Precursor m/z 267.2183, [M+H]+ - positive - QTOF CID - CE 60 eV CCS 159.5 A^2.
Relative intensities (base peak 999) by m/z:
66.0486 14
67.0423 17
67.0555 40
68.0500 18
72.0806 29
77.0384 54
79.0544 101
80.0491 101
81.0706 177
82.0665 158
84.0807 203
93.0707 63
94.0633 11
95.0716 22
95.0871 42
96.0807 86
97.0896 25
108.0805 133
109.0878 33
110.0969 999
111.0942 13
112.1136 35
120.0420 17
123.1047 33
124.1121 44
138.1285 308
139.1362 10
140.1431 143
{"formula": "C14H26N4O", "smiles": "N1(C(C)c2nnc(C)o2)CCC(CCN(C)C)CC1"}
